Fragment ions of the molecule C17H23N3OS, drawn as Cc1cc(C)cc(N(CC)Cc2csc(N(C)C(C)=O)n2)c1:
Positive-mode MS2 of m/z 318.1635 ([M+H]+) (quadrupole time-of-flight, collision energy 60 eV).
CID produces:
<peaks>
70.9960(7)
83.0611(95)
86.0066(14)
100.0223(47)
126.0013(6)
127.0330(100)
128.0171(28)
134.0970(30)
156.0815(5)
158.0973(6)
170.0973(11)
171.1043(13)
</peaks>
CCS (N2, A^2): 178.7
